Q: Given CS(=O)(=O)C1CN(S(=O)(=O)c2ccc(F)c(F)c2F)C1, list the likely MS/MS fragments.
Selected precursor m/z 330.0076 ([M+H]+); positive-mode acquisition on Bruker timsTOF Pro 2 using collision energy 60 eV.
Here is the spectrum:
81.0135: 0.60
119.0106: 0.42
131.0105: 1.00 "C6H2F3+"
145.0266: 0.02
147.0056: 0.34
159.0166: 0.21
